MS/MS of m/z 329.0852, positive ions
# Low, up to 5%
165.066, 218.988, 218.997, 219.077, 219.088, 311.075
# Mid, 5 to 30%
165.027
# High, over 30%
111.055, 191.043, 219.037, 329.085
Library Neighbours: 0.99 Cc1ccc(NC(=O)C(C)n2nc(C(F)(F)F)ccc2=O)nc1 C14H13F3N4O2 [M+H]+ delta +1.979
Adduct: [M+H]+
Neutral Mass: 328.0783
Formula: C13H11F3N4O3
Fragments: 311.075 C13H10F3N4O2+; 219.037 C8H6F3N2O2+; 191.043 C7H6F3N2O+; 165.027 C5H4F3N2O+; 111.055 C5H7N2O+
Groups: amide; pyridine; trifluoromethyl
Smiles: CC(C(=O)Nc1ncccc1O)n1nc(C(F)(F)F)ccc1=O
Instrument: Orbitrap ID-X
Collision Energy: NCE 20%
